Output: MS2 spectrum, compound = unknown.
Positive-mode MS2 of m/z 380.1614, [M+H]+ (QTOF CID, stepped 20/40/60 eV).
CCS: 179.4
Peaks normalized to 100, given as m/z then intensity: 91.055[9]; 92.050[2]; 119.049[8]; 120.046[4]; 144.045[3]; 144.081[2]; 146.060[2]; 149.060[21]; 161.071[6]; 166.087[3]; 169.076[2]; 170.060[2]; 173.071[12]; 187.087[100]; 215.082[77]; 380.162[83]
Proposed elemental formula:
C21H21N3O4
Candidate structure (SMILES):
O=C(CCCc1nc2ccccc2c(=O)[nH]1)NCCc1ccc2c(c1)OCO2
